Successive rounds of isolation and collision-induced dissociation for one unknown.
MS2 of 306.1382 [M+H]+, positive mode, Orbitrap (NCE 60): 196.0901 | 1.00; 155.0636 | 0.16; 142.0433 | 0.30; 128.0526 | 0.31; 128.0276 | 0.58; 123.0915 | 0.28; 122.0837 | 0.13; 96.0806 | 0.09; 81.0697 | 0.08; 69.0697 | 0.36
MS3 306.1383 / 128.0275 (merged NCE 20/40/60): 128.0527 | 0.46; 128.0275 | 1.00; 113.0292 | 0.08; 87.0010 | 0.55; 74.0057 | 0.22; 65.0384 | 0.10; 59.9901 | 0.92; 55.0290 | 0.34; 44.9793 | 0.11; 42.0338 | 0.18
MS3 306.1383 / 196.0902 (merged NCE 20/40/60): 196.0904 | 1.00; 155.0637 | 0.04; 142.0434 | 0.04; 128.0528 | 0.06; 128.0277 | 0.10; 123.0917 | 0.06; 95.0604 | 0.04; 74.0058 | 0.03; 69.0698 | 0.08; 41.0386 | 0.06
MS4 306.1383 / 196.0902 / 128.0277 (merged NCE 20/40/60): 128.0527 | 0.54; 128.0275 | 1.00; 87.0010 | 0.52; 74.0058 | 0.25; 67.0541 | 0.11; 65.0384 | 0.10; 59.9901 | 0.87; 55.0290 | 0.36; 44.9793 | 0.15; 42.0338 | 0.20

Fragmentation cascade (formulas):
C14H20N5OS+, minus C10H14N2O gives C4H6N3S+
C14H20N5OS+, minus C5H6N2O gives C9H14N3S+, minus C5H8 gives C4H6N3S+
1. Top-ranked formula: C14H19N5OS
2. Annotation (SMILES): Cc1ccc(OCC2CCN(c3nc(C)ns3)CC2)nn1
